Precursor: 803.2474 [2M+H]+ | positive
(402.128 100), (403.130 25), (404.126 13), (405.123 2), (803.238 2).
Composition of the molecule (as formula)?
C15H23N5O4S2
State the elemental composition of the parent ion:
C30H47N10O8S4+
Which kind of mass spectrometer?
Bruker timsTOF Pro 2
CE:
20 eV
Collision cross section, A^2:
265.5
